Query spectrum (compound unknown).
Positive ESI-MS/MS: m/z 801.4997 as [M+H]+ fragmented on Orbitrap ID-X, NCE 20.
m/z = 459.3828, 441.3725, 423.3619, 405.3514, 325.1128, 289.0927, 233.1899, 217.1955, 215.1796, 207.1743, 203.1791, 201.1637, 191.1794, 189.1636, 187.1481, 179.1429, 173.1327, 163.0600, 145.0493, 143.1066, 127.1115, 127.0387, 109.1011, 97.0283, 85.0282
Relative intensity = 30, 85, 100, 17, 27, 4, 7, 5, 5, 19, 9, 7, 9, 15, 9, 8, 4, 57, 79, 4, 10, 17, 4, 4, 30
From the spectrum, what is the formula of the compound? C42H72O14
Which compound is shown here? Mogroside II-A
Connectivity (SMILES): CC(CCC(OC1OC(CO)C(O)C(O)C1OC1OC(CO)C(O)C(O)C1O)C(C)(C)O)C1CCC2(C)C3CC=C4C(CCC(O)C4(C)C)C3(C)C(O)CC12C
